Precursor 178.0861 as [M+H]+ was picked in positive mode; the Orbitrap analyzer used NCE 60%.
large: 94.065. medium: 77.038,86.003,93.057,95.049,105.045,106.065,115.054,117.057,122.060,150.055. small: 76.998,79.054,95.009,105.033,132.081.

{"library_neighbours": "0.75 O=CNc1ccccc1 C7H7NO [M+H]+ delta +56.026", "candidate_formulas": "C10H11NO2 (-0.9 ppm), C5H12ClN5 (+4.0 ppm)", "formula": "C10H11NO2", "fragments": "150.055 C8H8NO2+; 122.060 C7H8NO+; 117.057 C8H7N+; 115.054 C9H7+; 106.065 C7H8N+; 95.049 C6H7O+; 94.065 C6H8N+; 77.038 C6H5+", "groups": "carboxylic acid, aniline nitrogen, benzene ring", "smiles": "O=C(O)c1cccc2c1CCCN2"}
